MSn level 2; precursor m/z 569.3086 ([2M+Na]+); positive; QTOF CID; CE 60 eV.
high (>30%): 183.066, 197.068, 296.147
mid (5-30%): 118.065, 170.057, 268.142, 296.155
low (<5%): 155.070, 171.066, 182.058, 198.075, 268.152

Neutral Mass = 273.1590
Formula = C14H19N5O
Smiles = CCCCn1nnc(CN(C)C(=O)c2ccccc2)n1
